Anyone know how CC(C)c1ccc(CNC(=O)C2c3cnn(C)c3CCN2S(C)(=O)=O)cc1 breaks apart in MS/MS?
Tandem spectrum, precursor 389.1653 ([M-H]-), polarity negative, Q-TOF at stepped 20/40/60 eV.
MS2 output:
mz: 63.9627 | ab: 27 | assignment: O2S-
mz: 78.9860 | ab: 100 | assignment: CH3O2S-
mz: 93.9965 | ab: 5 | assignment: CH4NO2S-
mz: 311.1875 | ab: 2 | assignment: C18H23N4O-
mz: 389.1657 | ab: 89 | assignment: C19H25N4O3S-
Collision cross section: 204.6
